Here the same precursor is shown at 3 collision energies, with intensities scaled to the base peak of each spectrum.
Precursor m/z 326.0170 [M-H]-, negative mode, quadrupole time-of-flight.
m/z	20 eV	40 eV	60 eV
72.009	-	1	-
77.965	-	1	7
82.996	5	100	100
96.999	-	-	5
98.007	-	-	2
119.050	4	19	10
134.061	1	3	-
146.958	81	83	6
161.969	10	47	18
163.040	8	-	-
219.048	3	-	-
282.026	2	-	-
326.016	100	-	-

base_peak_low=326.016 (C13H12NO5S2-); base_peak_high=82.996 (C4H3S-)
FORMULA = C13H13NO5S2
NAME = (2R)-3-(4-hydroxyphenyl)-2-(thiophene-3-sulfonamido)propanoic acid
SMILES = C(Cc1ccc(O)cc1)(NS(=O)(=O)c1ccsc1)C(=O)O
